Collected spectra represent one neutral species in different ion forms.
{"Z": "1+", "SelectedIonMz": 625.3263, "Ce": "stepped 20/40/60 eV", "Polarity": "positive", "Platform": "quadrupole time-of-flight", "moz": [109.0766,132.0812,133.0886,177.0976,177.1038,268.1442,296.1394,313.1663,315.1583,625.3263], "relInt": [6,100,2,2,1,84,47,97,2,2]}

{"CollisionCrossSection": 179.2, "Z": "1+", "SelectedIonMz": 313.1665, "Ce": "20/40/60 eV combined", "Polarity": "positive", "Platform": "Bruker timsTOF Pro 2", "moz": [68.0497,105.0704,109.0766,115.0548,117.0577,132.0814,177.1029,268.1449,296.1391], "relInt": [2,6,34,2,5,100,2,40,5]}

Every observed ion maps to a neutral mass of 312.1595 from 625.3263 as [2M+H]+, 312.1592 from 313.1665 as [M+H]+.
Formula: C17H20N4O2
Fragments: from the [2M+H]+ precursor, 313.1663 C17H21N4O2+, 296.1394 C17H18N3O2+, 268.1442 C16H18N3O+, 132.0812 C9H10N+, 109.0766 C6H9N2+
Smiles: Cc1n[nH]c(C)c1CC(=O)N1CCc2ccccc2C1C(N)=O
Name: 2-[2-(3,5-dimethyl-1H-pyrazol-4-yl)acetyl]-1,2,3,4-tetrahydroisoquinoline-1-carboxamide
